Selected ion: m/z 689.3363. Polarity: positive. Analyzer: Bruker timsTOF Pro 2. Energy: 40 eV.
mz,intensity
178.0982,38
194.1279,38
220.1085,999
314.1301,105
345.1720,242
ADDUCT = [2M+H]+
NEUTRAL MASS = 344.1649
FORMULA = C18H21FN4O2
GROUPS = amide; lactam; benzene ring; pyrazole; aryl fluoride
NAME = N-[(3-fluorophenyl)methyl]-1-methyl-2-(1-methyl-1H-pyrazol-4-yl)-6-oxopiperidine-3-carboxamide
SMILES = CN1C(=O)CCC(C(=O)NCc2cccc(F)c2)C1c1cnn(C)c1
